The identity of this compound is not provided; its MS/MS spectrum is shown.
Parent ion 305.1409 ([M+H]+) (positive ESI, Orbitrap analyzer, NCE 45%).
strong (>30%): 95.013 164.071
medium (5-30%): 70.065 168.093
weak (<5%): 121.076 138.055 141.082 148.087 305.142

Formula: C15H17FN4O2
Groups: amide; aniline nitrogen; piperazine; furan; pyrimidine; aryl fluoride
Smiles: CCc1ncnc(N2CCN(C(=O)c3ccco3)CC2)c1F
